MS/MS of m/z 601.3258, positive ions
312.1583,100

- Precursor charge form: [2M+Na]+
- Which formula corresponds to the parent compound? C17H23NO3
- Instrument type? Bruker timsTOF Pro 2
- Collision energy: 60 eV
- Collision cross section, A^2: 256.0
